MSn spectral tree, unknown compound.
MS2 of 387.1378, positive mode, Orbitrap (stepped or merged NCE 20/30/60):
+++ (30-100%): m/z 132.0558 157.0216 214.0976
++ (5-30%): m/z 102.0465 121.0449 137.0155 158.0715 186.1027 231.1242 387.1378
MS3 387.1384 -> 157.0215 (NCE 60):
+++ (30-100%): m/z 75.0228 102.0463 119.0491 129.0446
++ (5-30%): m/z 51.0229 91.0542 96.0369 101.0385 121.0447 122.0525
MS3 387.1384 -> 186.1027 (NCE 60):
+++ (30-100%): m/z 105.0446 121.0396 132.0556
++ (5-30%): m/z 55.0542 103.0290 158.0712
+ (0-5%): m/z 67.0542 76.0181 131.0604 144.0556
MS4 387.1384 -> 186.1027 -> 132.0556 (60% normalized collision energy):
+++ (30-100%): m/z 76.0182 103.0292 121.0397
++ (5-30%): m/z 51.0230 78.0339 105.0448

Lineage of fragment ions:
C20H21ClFN4O+ -(C12H14N4O)-> C8H7ClF+
C20H21ClFN4O+ -(C9H9ClFNO)-> C11H12N3+ -(C4H6)-> C7H6N3+
1. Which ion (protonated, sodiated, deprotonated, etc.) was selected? [M+H]+
2. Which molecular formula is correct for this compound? C20H20ClFN4O
3. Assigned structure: CC(NC(=O)C1CCN(c2ccc(C#N)cn2)CC1)c1ccc(Cl)c(F)c1
